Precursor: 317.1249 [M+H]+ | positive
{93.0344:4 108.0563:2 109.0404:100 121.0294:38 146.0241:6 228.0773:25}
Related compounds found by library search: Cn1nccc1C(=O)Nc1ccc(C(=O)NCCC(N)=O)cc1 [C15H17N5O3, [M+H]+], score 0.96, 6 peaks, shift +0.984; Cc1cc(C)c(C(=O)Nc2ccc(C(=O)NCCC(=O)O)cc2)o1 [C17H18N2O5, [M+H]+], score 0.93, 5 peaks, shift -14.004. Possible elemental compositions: C15H16N4O4 (+1.5 ppm), C10H16F4N4O3 (+5.6 ppm), C15H16F4N2O (-7.1 ppm); 50 CHNOPSFCl formulas within 10 ppm. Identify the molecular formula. C15H16N4O4. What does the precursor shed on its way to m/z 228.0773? C3H7NO2. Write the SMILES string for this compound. c1cc(C(=O)NCCC(=O)O)ccc1NC(=O)c1ccnn1C. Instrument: Bruker timsTOF Pro 2. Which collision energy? 40 eV. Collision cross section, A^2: 182.1.
